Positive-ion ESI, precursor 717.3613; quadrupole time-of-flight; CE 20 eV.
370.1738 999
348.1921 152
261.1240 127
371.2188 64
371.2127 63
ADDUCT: [2M+Na]+
NEUTRAL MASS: 347.1845
FORMULA: C18H25N3O4
PRECURSOR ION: C36H50N6NaO8+
SMILES: O=C(C1CCCCN1C(=O)c1oc(C2CC2)nc1C)N1CCOCC1
NAME: 4-[1-(2-cyclopropyl-4-methyl-1,3-oxazole-5-carbonyl)piperidine-2-carbonyl]morpholine
